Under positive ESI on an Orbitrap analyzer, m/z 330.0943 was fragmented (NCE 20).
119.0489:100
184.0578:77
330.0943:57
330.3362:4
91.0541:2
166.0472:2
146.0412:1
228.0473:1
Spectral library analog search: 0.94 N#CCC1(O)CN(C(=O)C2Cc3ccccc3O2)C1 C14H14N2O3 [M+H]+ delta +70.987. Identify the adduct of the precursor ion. [M+H]+. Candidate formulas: C10H15ClF3N5O2 (+1.2 ppm), C15H14F3NO4 (-1.4 ppm), C11H20ClNO8 (-2.2 ppm); 34 CHNOPSFCl formulas within 5 ppm. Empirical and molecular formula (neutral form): C15H14F3NO4. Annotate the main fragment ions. 184.0578 C6H9F3NO2+; 119.0489 C8H7O+. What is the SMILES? c12ccccc1OCC2C(=O)N1CCC(C(=O)O)(C(F)(F)F)C1. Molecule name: 1-(2,3-dihydro-1-benzofuran-3-carbonyl)-3-(trifluoromethyl)pyrrolidine-3-carboxylic acid.
